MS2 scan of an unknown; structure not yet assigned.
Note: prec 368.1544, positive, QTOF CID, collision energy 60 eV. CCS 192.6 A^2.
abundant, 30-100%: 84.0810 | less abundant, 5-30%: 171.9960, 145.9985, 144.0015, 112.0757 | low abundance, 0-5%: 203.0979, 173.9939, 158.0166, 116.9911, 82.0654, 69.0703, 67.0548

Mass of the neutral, [M+H]+ basis: 368.1544 - 1.0073 = 367.1471 Da
formula_candidates=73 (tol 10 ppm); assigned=C18H23ClFN3O2; error=+2.3 ppm; rdbe=8
Explained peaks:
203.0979 C12H12FN2+, loss of C6H12ClNO2
171.9960 C7H4ClFNO+, loss of C11H20N2O
158.0166 C7H6ClFN+, loss of C11H18N2O2
144.0015 C6H4ClFN+, loss of C12H20N2O2
112.0757 C6H10NO+, loss of C12H14ClFN2O
84.0810 C5H10N+, loss of C13H14ClFN2O2; tetrahydropyridinium (piperidine type)
67.0548 C5H7+, loss of C13H17ClFN3O2
Structural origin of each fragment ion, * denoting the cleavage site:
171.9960 *C(=O)Nc1ccc(F)c(Cl)c1
144.0015 *Nc1ccc(F)c(Cl)c1
112.0757 *C(=O)NC1CCCC1
84.0810 *NC1CCCC1
Thus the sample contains N3-(3-chloro-4-fluorophenyl)-N1-cyclopentylpiperidine-1,3-dicarboxamide (C18H23ClFN3O2), drawn as O=C(Nc1ccc(F)c(Cl)c1)C1CCCN(C(=O)NC2CCCC2)C1.
